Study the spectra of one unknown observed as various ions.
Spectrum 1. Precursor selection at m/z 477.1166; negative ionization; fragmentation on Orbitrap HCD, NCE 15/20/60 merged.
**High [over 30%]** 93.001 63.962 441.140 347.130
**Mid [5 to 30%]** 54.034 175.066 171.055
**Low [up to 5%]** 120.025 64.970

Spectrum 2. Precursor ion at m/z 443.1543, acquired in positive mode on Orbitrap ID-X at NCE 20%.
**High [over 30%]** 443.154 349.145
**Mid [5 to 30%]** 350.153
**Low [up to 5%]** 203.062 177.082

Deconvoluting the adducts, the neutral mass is 442.1472 from 477.1166 as [M+Cl]-; 442.1470 from 443.1543 as [M+H]+.
{"formula": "C22H23FN4O3S", "fragments": "from the [M+Cl]- precursor, 441.140 C22H22FN4O3S-; 347.130 C20H16FN4O-; 93.001 C2H5O2S-; 63.962 O2S-; 54.034 C3H4N-", "smiles": "CCS(=O)(=O)N1CCCc2cc(NC(=O)c3cc(-c4ccc(F)cc4)nn3C)ccc21"}
